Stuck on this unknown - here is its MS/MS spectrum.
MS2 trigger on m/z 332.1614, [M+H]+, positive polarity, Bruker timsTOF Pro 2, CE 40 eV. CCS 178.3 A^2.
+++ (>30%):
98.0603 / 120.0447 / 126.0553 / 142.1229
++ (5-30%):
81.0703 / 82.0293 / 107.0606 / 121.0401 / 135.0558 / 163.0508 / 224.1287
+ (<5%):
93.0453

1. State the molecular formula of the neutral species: C17H21N3O4
2. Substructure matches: amide; morpholine; furan
3. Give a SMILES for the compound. O=C(CCc1nc(-c2ccco2)no1)N1CCOC2CCCCC21
